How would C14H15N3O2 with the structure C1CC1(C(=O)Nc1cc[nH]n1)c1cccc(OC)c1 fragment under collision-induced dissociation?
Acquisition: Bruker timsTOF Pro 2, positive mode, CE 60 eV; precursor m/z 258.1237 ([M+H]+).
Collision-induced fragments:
peaks = [
    (77.0399,20.0),
    (78.0474,16.9),
    (89.0394,7.4),
    (91.0550,100.0),
    (102.0468,4.2),
    (103.0549,32.5),
    (104.0628,31.1),
    (107.0500,16.0),
    (115.0548,99.7),
    (117.0705,8.3),
    (118.0422,2.2),
    (121.0659,3.3),
    (127.0553,6.3),
    (128.0627,7.9),
    (130.0656,2.5),
    (131.0499,55.5),
    (132.0572,18.5),
    (145.0649,2.4),
    (169.0768,5.4),
    (196.0874,2.2)
]
CCS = 159.3
